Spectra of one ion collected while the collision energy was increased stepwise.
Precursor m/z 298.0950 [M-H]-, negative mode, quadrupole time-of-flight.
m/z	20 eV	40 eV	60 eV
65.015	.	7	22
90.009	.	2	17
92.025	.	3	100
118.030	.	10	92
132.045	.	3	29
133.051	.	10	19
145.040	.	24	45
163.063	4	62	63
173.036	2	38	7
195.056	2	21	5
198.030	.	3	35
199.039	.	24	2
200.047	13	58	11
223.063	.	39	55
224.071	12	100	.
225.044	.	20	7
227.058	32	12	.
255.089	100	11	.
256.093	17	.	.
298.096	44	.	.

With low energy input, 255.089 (C13H11N4O2-) is the prominent product ion; with high energy input, 92.025 (C4H2N3-) is.
FORMULA: C14H13N5O3
SMILES: COCc1ncc(-c2noc(-c3cccc(O)c3)n2)c(N)n1
